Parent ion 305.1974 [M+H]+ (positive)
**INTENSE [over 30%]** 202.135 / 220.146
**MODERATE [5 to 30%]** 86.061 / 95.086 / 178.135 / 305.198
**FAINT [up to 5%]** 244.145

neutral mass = 304.1899
formula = C16H24N4O2
fragments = 244.145 C14H18N3O+, 220.146 C12H18N3O+, 202.135 C12H16N3+, 178.135 C10H16N3+, 95.086 C7H11+, 86.061 C4H8NO+
smiles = O=C(CC1COCCN1)Nc1cc(C2CC3CCC2C3)[nH]n1
instrument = Bruker timsTOF Pro 2
collision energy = 20/40/60 eV combined
ccs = 183.2
